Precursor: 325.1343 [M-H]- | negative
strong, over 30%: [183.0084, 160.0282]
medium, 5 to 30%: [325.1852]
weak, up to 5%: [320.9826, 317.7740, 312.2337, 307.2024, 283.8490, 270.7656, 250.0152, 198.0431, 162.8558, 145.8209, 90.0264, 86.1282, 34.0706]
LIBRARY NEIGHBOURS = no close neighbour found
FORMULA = C14H22N4O3S
PRECURSOR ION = C14H21N4O3S-
SMILES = CCc1ncncc1C(=O)NC1CCN(S(=O)(=O)CC)CC1
INSTRUMENT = Bruker timsTOF Pro 2
COLLISION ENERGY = 40 eV
CCS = 195.1
